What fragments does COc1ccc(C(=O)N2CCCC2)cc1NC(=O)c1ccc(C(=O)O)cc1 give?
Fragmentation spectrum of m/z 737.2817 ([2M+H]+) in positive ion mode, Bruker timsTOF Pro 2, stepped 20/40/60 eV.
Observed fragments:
- {369.1454, 100}
- {282.0767, 13}
- {351.1348, 11}
- {298.0716, 10}
- {149.0246, 7}
